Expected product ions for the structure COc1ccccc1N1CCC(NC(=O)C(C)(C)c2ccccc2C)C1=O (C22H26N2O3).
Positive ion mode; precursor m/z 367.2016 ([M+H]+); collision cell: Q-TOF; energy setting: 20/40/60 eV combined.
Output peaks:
77.039  4
93.070  5
105.070  100
120.044  5
121.052  11
133.101  96
136.076  53
190.087  4
207.113  45
217.097  14
349.190  6
367.202  43
